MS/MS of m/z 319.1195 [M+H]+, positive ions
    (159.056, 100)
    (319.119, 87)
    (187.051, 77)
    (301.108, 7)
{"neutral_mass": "318.1117", "formula": "C18H14N4O2", "precursor_ion": "C18H15N4O2+", "fragments": "301.108 C18H13N4O+; 187.051 C10H7N2O2+; 159.056 C9H7N2O+", "smiles": "Cc1ccc(C#N)cc1NC(=O)Cc1n[nH]c(=O)c2ccccc12", "name": "N-(5-cyano-2-methylphenyl)-2-(4-oxo-3,4-dihydrophthalazin-1-yl)acetamide", "instrument": "Bruker timsTOF Pro 2", "collision_energy": "20 eV", "ccs": "176.4"}
